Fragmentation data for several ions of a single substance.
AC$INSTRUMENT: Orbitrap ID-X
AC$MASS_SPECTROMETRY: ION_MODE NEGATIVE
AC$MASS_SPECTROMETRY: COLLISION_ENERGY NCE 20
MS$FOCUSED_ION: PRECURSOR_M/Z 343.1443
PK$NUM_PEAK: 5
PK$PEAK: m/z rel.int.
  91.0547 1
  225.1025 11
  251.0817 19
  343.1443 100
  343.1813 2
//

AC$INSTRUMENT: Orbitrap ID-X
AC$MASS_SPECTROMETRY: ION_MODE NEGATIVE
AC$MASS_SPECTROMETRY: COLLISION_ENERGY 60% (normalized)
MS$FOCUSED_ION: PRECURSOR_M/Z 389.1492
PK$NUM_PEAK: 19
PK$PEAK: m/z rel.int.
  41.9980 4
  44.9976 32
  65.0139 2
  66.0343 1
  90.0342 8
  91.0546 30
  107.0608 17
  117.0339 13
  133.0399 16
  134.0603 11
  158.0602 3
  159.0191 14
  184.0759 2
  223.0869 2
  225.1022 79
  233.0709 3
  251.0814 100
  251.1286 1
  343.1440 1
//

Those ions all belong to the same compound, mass 344.1516 from 343.1443 as [M-H]-, 344.1510 from 389.1492 as [M+HCOO]-.
Formula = C22H20N2O2
Fragments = from the [M-H]- precursor, 251.0817 C15H11N2O2-; 225.1025 C14H13N2O-
Smiles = Cc1ccc(NC(=O)c2cccc(NC(=O)Cc3ccccc3)c2)cc1
